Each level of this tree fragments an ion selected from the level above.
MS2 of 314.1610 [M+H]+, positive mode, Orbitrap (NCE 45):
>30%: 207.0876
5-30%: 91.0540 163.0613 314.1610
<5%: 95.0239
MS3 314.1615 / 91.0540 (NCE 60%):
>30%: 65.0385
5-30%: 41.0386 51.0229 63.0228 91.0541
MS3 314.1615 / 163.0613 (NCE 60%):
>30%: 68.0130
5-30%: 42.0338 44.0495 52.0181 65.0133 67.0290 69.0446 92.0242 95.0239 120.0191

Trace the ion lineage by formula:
C16H20N5O2+, minus C9H13N5O2 gives C7H7+
C16H20N5O2+, minus C9H13NO gives C7H7N4O+
Q: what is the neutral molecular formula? C16H19N5O2
Common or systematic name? 4-AMINO-N-BENZYL-2-(MORPHOLIN-4-YL)PYRIMIDINE-5-CARBOXAMIDE
Can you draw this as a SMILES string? Nc1nc(N2CCOCC2)ncc1C(=O)NCc1ccccc1
